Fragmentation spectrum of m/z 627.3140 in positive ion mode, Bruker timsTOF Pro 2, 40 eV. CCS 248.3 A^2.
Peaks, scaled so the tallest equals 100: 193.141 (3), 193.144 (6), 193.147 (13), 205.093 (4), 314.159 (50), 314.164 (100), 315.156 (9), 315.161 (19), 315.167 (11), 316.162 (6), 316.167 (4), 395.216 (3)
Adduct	[2M+H]+
Formula	C16H19N5O2
Smiles	Cc1ccc(NC2CCN(C(=O)c3ccc(O)nc3)CC2)nn1
